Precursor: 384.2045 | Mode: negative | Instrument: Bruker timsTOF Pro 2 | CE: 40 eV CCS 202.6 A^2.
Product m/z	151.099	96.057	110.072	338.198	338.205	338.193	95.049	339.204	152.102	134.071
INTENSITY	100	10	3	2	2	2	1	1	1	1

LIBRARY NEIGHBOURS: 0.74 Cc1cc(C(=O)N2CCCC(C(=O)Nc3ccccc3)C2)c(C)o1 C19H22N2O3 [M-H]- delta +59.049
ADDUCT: [M+HCOO]-
FORMULA: C19H25N5O
SMILES: Cc1nc2n(n1)CC(NC(=O)NCC1(C)Cc3ccccc3C1)CC2
